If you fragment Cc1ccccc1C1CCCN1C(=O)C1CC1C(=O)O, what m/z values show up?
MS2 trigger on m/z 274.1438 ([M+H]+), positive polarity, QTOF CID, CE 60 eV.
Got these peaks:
strong (>30%): 91.0547 105.0706 115.0551 128.0626 129.0705 130.0781
medium (5-30%): 77.0389 117.0703
Ion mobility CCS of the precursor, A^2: 161.4
